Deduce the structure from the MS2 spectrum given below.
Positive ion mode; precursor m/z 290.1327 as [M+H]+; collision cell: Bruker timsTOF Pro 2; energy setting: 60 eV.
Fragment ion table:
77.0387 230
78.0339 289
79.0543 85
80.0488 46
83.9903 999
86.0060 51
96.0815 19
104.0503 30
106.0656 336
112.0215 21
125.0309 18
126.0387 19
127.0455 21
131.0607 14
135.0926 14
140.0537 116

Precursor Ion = C15H20N3OS+
Formula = C15H19N3OS
Groups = amide, pyridine, thiazole
Smiles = c1(C(=O)Nc2ncccc2CC)cnc(C(C)(C)C)s1
